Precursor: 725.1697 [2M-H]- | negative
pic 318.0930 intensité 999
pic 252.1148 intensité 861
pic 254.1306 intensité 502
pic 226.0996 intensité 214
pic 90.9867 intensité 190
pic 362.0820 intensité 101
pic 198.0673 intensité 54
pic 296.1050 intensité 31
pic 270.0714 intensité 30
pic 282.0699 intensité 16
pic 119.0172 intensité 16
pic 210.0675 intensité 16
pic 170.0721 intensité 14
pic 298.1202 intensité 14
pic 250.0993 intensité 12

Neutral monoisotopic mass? 363.0889
Based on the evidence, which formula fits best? C16H17N3O5S
Annotate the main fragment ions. 296.1050 C16H14N3O3-, 254.1306 C15H16N3O-, 252.1148 C15H14N3O-, 226.0996 C13H12N3O-, 198.0673 C11H8N3O-, 90.9867 C2H3O2S-
Structural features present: carboxylic acid, amide, sulfone, benzene ring, pyrazole
Candidate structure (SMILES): O=C(O)c1ccn(-c2cccc(CNC(=O)C3CCS(=O)(=O)C3)c2)n1
Instrument: Bruker timsTOF Pro 2
CE: 60 eV
Collision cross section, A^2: 261.1
